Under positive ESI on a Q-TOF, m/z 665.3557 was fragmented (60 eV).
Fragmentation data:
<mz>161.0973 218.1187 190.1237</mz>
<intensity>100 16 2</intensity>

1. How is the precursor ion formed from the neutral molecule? [2M+H]+
2. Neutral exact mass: 332.1736
3. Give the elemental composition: C18H24N2O4
4. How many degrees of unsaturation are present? 8
5. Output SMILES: c1cc(C(=O)NCC(=O)NC2CC(C)OC2=O)ccc1C(C)(C)C
